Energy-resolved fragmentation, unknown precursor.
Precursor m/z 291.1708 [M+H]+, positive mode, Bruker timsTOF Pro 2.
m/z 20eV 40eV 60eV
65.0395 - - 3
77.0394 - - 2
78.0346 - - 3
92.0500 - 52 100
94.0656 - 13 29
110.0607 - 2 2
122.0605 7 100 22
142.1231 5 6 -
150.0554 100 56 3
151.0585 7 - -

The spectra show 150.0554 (C8H8NO2+) as the strongest signal at low energy, with 92.0500 (C6H6N+) taking its place at high energy.
Fragments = 150.0554 C8H8NO2+; 122.0605 C7H8NO+; 94.0656 C6H8N+; 92.0500 C6H6N+
Formula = C16H22N2O3
Smiles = Cc1cccn(CC(=O)N2CCC3(CCCOC3)C2)c1=O
